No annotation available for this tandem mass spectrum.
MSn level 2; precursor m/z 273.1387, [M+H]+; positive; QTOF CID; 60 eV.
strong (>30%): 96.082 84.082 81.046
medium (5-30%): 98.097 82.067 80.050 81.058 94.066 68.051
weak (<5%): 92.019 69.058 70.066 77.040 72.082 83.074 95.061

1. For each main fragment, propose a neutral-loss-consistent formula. 98.097 C6H12N+, 96.082 C6H10N+, 94.066 C6H8N+, 84.082 C5H10N+, 82.067 C5H8N+, 81.058 C5H7N+, 81.046 C4H5N2+, 80.050 C5H6N+
2. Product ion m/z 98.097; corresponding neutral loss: C5H9N3O2S
3. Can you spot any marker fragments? 84.082 = tetrahydropyridinium (piperidine type)
4. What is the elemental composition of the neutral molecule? C11H20N4O2S
5. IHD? 4
6. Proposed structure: CN(C)S(=O)(=O)C1CCCN(Cc2ncc[nH]2)C1
